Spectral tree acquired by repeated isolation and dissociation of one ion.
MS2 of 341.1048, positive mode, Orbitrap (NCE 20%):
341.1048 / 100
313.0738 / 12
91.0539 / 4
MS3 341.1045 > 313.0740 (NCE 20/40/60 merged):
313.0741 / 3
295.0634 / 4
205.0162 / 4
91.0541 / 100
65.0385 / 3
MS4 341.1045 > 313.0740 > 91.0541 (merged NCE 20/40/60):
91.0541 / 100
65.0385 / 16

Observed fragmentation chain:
C19H18ClN2O2+ -(C2H4)-> C17H14ClN2O2+ -(C10H7ClN2O2)-> C7H7+
{"adduct": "[M+H]+", "formula": "C19H17ClN2O2", "smiles": "CCOC(=O)c1cnc2c(Cl)cccc2c1NCc1ccccc1", "name": "ethyl 4-(benzylamino)-8-chloro-3-quinolinecarboxylate"}
